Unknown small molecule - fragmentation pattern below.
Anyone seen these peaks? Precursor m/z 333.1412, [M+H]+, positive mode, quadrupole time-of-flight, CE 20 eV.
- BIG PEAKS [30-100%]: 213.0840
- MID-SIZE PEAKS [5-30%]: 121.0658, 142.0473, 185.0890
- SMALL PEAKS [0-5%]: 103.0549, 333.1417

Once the [M+H]+ adduct is accounted for, M = 333.1412 - 1.0073 = 332.1339 Da.
Accurate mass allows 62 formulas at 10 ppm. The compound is C18H18F2N2O2 (+0.9 ppm, 10 rings plus double bonds).
With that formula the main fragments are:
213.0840 C10H11F2N2O+, loss of C8H8O
185.0890 C9H11F2N2+, loss of C9H8O2
142.0473 C7H6F2N+, loss of C11H13NO2
Here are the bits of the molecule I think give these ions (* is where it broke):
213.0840 *NC1CCN(c2c(F)cccc2F)C1=O
142.0473 *CN(*)c1c(F)cccc1F
Identity: 1-(2,6-difluorophenyl)-3-[(2-hydroxy-1-phenylethyl)amino]pyrrolidin-2-one, C18H18F2N2O2, structure O=C1C(NC(CO)c2ccccc2)CCN1c1c(F)cccc1F.
